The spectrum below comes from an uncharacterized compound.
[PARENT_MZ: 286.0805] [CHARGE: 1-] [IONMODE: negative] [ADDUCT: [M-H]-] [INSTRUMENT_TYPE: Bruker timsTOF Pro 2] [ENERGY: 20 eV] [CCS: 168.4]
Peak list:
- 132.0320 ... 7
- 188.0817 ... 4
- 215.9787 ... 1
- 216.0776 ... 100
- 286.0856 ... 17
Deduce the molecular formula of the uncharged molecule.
C12H12F3N3O2
What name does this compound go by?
5-methyl-N-[(2S)-3,3,3-trifluoro-2-hydroxypropyl]imidazo[1,5-a]pyridine-6-carboxamide
Any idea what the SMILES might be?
Cc1c(C(=O)NCC(O)C(F)(F)F)ccc2cncn12
